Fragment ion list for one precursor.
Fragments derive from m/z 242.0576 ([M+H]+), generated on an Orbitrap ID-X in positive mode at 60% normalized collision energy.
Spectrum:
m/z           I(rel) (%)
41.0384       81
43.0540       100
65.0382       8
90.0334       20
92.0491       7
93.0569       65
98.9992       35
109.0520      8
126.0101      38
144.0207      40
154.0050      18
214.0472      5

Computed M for [M+H]+: 242.0576 - 1.0073 = 241.0503
formula_candidates=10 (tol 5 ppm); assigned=C11H12ClNO3; error=-1.0 ppm; rdbe=6
Annotated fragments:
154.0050 C7H5ClNO+, loss of C4H8O2
144.0207 C6H7ClNO+, loss of C5H6O2
126.0101 C6H5ClN+, loss of C5H8O3
93.0569 C6H7N+, loss of C5H6ClO3
90.0334 C6H4N+, loss of C5H9ClO3
43.0540 C3H7+, loss of C8H6ClNO3
41.0384 C3H5+, loss of C8H8ClNO3
So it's CC(C)C(=O)Nc1ccc(Cl)c(C(=O)O)c1, which fits C11H12ClNO3.
